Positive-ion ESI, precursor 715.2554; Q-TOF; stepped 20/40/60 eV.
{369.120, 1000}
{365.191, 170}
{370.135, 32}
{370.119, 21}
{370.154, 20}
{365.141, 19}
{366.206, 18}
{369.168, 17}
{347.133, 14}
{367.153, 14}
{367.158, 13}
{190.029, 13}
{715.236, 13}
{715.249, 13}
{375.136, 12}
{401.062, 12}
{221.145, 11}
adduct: [2M+Na]+
formula: C18H19FN2O4
smiles: O=C(O)CCC1CCCN(C(=O)c2cc(=O)[nH]c3cc(F)ccc23)C1
